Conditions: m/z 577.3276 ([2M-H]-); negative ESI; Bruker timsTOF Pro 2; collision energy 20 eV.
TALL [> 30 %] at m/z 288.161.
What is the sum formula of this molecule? C17H23NO3
